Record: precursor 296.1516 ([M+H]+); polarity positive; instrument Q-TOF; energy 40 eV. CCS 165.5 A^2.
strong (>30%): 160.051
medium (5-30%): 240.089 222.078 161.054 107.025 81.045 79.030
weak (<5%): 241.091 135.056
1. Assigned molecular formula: C16H17N5O
2. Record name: N-(1-tert-butyl-1H-1,3-benzodiazol-2-yl)pyrazine-2-carboxamide
3. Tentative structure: c1cccc2nc(NC(=O)c3cnccn3)n(C(C)(C)C)c12
